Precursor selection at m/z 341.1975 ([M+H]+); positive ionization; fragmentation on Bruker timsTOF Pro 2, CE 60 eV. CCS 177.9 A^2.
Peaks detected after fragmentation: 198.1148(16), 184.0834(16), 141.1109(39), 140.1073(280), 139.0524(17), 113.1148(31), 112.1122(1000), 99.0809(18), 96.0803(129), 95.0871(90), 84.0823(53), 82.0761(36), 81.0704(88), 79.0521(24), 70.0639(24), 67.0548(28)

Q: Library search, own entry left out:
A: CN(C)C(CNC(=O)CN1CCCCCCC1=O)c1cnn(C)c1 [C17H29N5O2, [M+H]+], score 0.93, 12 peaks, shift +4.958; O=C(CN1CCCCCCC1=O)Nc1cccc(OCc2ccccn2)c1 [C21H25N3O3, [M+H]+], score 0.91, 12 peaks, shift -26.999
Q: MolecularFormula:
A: C19H24N4O2
Q: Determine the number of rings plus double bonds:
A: 10
Q: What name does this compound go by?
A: N-(3-methyl-5-phenyl-1H-pyrazol-4-yl)-2-(2-oxoazocan-1-yl)acetamide
Q: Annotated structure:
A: Cc1n[nH]c(-c2ccccc2)c1NC(=O)CN1CCCCCCC1=O
